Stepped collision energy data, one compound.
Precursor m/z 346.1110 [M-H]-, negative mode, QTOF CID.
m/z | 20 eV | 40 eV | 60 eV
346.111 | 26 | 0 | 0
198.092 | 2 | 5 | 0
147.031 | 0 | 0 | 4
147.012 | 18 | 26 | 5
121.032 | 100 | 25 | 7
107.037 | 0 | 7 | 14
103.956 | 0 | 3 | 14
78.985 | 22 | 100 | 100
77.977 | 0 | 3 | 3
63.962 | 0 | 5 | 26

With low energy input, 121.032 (C4H9O2S-) is the prominent product ion; with high energy input, 78.985 (CH3O2S-) is.
1. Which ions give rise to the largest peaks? 147.012 C5H7O3S-, 121.032 C4H9O2S-, 103.956 C2O3S-, 78.985 CH3O2S-, 63.962 O2S-
2. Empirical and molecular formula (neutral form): C18H21NO4S
3. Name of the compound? N-[4-(3-methylphenoxy)phenyl]-2-(propane-2-sulfonyl)acetamide
4. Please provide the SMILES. Cc1cccc(Oc2ccc(NC(=O)CS(=O)(=O)C(C)C)cc2)c1
